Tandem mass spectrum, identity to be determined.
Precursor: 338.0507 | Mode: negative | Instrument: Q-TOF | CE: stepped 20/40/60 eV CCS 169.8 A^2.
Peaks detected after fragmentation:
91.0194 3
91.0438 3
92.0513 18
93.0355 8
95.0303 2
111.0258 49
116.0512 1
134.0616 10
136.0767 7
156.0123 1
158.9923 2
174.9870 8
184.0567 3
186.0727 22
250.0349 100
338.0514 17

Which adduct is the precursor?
[M-H]-
Molecular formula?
C15H14FNO5S
Best-matching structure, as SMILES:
c1(C(=O)O)cc(F)cc(S(=O)(=O)N(CCO)c2ccccc2)c1
